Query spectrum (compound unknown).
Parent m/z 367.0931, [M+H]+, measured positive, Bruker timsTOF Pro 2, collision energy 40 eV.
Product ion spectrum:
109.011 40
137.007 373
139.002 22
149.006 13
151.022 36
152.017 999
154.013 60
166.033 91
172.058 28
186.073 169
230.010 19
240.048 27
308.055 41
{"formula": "C17H16F2N2O3S", "smiles": "Cc1ccc(NC(=O)c2ccccc2SCC(N)=O)cc1OC(F)F"}
